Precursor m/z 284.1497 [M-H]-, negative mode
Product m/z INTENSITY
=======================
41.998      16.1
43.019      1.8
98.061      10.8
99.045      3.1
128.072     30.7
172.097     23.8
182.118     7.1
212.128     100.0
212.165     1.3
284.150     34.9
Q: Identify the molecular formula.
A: C14H23NO5
Q: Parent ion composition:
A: C14H22NO5-
Q: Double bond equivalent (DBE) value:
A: 4
Q: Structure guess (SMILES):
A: C1CCOCC1C(=O)N(CCC(=O)O)CC1CCCO1
Q: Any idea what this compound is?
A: 3-[1-(oxan-3-yl)-N-[(oxolan-2-yl)methyl]formamido]propanoic acid
Q: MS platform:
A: Orbitrap ID-X
Q: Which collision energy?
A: stepped or merged NCE 20/30/60
